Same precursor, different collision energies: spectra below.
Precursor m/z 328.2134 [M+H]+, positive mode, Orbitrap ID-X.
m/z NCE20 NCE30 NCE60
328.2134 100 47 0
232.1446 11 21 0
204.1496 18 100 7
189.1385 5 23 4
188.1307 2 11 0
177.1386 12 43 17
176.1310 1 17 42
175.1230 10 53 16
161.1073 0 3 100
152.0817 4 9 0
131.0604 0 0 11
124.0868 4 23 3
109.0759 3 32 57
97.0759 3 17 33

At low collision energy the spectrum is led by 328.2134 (C18H26N5O+); at high energy, 161.1073 (C10H13N2+) takes over.
FRAGMENTS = 232.1446 C13H18N3O+; 204.1496 C12H18N3+; 177.1386 C11H17N2+; 176.1310 C11H16N2+; 175.1230 C11H15N2+; 161.1073 C10H13N2+; 131.0604 C8H7N2+; 124.0868 C6H10N3+
FORMULA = C18H25N5O
SMILES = CCN(CC)c1ccc(C=NNC(=O)Cn2nc(C)cc2C)cc1
NAME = N'-[4-(diethylamino)benzylidene]-2-(3,5-dimethyl-1H-pyrazol-1-yl)acetohydrazide
